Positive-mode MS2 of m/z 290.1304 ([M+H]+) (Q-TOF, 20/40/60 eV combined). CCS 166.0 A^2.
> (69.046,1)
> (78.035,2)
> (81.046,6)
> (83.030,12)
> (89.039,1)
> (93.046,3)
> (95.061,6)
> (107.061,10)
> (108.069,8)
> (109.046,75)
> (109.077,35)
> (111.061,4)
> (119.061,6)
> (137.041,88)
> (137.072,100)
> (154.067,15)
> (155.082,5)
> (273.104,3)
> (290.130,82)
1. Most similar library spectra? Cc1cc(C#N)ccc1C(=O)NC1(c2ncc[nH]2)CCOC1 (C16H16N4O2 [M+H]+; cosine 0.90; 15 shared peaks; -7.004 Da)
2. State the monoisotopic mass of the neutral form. 289.1227
3. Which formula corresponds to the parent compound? C15H16FN3O2
4. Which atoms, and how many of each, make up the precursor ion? C15H17FN3O2+
5. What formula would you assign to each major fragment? 154.067 C8H9FNO+, 137.041 C8H6FO+, 111.061 C7H8F+, 109.046 C7H6F+
6. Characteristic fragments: 109.046 = fluorobenzyl
7. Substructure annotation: amide, benzene ring, imidazole, aryl fluoride
8. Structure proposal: Cc1c(F)cccc1C(=O)NC1(c2ncc[nH]2)CCOC1
9. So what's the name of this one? 3-fluoro-N-[3-(1H-imidazol-2-yl)oxolan-3-yl]-2-methylbenzamide
